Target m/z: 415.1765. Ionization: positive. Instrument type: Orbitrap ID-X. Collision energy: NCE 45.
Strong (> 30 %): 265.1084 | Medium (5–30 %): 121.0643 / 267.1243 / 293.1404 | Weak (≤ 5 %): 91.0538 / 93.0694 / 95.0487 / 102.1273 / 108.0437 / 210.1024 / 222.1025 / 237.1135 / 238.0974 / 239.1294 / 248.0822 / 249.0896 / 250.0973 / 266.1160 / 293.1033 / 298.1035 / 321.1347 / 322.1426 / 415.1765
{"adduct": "[M+H]+", "formula": "C24H22N4O3", "groups": "amide, benzene ring, pyrazole, pyrimidine", "smiles": "CC(Oc1ccccc1)C(=O)N1CCc2c(nc3cc(-c4ccccc4)[nH]n3c2=O)C1"}
